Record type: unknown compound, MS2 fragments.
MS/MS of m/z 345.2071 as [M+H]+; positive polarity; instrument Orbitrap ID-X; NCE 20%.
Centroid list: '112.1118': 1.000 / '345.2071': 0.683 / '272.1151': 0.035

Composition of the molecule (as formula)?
C22H24N4
Unsaturation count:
13
Structure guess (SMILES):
c1ccc(-c2cn3c4ccccc4nc3n2CCN2CCCCC2)cc1
